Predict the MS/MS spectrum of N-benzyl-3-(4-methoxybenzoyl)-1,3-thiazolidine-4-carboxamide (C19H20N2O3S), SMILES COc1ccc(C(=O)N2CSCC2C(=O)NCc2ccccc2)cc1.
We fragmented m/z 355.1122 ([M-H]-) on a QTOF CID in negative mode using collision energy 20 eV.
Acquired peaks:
STRONG, above 30% of base peak: [192.049]
MEDIUM, 5-30%: [355.113 309.125 240.103 194.028 176.072]
WEAK, below 5%: [167.018]
